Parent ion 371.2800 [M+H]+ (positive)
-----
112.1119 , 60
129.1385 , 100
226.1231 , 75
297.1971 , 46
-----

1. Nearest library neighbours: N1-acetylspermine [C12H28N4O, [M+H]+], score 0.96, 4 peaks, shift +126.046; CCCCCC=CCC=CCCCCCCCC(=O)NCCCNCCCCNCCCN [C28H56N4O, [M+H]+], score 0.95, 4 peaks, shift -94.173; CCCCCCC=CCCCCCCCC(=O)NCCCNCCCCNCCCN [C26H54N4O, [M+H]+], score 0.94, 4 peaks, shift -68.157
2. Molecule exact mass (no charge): 370.2733
3. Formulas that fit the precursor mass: C22H34N4O (-1.5 ppm), C17H34F4N4 (+2.1 ppm), C14H36ClFN8 (-2.2 ppm); 8 CHNOPSFCl formulas within 5 ppm
4. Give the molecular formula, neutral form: C22H34N4O
5. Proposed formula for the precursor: C22H35N4O+
6. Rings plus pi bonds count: 8
7. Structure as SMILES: NCCCNCCCCNCCCNC(=O)Cc1cccc2ccccc12
8. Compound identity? Naspm
9. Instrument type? Orbitrap ID-X
10. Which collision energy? NCE 30
